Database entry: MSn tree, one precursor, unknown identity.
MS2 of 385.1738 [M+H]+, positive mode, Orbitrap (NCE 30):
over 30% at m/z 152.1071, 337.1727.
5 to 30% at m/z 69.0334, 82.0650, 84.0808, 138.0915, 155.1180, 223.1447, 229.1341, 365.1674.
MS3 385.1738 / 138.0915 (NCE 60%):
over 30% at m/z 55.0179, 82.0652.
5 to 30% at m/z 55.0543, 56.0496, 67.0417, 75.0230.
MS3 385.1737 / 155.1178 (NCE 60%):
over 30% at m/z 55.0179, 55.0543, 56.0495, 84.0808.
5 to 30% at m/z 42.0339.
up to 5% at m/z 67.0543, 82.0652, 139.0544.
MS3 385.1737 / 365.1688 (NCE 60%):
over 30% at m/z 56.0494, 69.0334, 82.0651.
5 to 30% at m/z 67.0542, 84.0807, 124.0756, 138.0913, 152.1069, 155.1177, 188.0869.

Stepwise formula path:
C19H24F3N2O3+, minus C11H12F3NO2 gives C8H12NO+
C19H24F3N2O3+, minus C11H9F3O2 gives C8H15N2O+
C19H24F3N2O3+, minus FH gives C19H23F2N2O3+
1. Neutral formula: C19H23F3N2O3
2. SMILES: CC(Oc1ccccc1C(F)(F)F)C(=O)N1CCC(NC(=O)C2CC2)CC1
